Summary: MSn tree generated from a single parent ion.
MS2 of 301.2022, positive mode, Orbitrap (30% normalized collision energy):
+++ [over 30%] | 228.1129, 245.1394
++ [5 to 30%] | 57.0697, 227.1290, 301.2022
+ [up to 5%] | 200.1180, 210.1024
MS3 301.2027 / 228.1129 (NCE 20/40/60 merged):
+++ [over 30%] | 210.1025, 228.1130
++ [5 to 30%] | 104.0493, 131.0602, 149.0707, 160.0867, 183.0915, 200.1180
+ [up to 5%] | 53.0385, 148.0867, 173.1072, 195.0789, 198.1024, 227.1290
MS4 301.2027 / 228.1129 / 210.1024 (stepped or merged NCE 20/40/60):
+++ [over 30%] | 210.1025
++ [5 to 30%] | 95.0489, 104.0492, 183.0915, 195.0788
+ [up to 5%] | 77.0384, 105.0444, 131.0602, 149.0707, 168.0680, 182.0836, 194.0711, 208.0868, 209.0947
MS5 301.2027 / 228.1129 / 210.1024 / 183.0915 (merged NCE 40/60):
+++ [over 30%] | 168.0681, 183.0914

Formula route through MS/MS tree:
C17H25N4O+, minus C4H11N gives C13H14N3O+, minus H2O gives C13H12N3+, minus CHN gives C12H11N2+
1. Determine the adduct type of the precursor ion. [M+H]+
2. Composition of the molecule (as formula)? C17H24N4O
3. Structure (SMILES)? Cc1cc(C)c(C#N)c(N2CCC(C(=O)NC(C)(C)C)C2)n1
4. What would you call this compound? N-tert-butyl-1-(3-cyano-4,6-dimethylpyridin-2-yl)pyrrolidine-3-carboxamide
